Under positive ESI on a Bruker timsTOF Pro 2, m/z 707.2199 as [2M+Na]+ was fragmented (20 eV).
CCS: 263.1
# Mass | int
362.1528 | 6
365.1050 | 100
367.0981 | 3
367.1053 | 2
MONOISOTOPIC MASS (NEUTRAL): 342.1150
Empirical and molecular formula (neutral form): C17H18N4O2S
